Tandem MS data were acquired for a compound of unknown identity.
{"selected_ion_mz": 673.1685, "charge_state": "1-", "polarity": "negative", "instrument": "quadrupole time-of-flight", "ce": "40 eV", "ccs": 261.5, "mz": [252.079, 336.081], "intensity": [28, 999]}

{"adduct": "[2M-H]-", "formula": "C18H15N3O2S", "smiles": "O=C(NCc1ccncc1)c1ccc(NC(=O)c2ccsc2)cc1"}
